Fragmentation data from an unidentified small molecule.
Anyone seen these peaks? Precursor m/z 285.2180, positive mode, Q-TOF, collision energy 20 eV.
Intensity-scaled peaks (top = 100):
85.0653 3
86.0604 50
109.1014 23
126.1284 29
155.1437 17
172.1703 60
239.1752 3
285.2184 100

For [M+H]+ the neutral molecule weighs 285.2180 - 1.0073 = 284.2107.
At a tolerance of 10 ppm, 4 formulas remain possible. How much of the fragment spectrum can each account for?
C15H28N2O3 +2.6 ppm, 98%
C13H25FN6 -6.2 ppm, 28%
C8H25FN8O2 +8.0 ppm, 2%
The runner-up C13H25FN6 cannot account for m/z 172.1703, which C15H28N2O3 explains as C10H22NO+.
Record: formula C15H28N2O3; mass accuracy +2.6 ppm; RDBE 3; chosen by fragment support.
Going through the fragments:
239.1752 C13H23N2O2+, loss of ethanol (C2H6O)
172.1703 C10H22NO+, loss of C5H7NO2
155.1437 C10H19O+, loss of C5H10N2O2
126.1284 C8H16N+, loss of C7H13NO3
109.1014 C8H13+, loss of C7H16N2O3
86.0604 C4H8NO+, loss of C11H21NO2
Fragment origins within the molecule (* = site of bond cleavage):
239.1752 *C1CC(NC(=O)C2COCCN2)C1(CC)CC
172.1703 *NC1CC(OCC)C1(CC)CC
155.1437 *C1CC(OCC)C1(CC)CC
126.1284 *NC1CC(*)C1(CC)CC
The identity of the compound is CCOC1CC(NC(=O)C2COCCN2)C1(CC)CC, formula C15H28N2O3.
